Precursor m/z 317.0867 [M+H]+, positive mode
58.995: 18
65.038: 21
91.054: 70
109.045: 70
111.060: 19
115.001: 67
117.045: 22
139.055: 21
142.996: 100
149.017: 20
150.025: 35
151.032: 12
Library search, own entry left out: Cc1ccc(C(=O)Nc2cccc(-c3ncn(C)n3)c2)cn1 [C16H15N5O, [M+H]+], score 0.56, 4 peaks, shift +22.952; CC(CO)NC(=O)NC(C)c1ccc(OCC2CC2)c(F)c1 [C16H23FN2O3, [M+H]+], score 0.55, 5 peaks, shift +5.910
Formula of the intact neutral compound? C15H13FN4OS
Main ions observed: 139.055 C8H8FO+; 111.060 C7H8F+; 109.045 C7H6F+; 91.054 C7H7+; 65.038 C5H5+
Which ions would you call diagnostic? 109.045 = fluorobenzyl
Does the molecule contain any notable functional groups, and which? thioether, benzene ring, aryl fluoride
Give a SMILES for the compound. Fc1ccccc1OCCSc1nnnn1-c1ccccc1
Instrument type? Orbitrap ID-X
Energy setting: NCE 60%
